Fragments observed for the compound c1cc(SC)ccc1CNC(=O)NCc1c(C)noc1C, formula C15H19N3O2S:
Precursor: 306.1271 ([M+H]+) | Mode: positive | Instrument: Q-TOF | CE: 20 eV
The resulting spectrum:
98.0610 31
110.0608 8
137.0425 100
153.0666 26
180.0479 2
182.0929 3
306.1277 59
